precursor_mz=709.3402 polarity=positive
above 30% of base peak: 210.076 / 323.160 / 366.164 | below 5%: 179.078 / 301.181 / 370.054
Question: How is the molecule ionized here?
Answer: [2M+Na]+
Question: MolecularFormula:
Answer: C16H21N7O2
Question: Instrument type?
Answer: Bruker timsTOF Pro 2
Question: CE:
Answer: 60 eV
Question: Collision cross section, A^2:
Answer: 254.3
